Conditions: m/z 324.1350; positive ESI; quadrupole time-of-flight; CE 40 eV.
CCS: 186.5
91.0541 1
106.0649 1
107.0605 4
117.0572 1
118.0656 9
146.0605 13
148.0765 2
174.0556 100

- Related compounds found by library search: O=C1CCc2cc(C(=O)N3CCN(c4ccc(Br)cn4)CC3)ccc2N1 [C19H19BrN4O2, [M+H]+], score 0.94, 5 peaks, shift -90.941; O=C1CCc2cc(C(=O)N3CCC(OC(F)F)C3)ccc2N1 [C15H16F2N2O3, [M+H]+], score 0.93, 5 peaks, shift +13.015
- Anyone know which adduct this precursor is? [M+H]+
- Possible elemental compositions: C18H17N3O3 (+2.3 ppm), C16H22NO4P (-2.9 ppm), C18H20ClF2N (+7.7 ppm); 43 CHNOPSFCl formulas within 10 ppm
- Determine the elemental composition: C18H17N3O3
- Assign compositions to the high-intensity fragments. 174.0556 C10H8NO2+, 146.0605 C9H8NO+, 118.0656 C8H8N+, 107.0605 C6H7N2+
- Which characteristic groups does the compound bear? amide; lactam; benzene ring
- Enter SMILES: CC(=O)Nc1ccc(NC(=O)c2ccc3c(c2)CCC(=O)N3)cc1
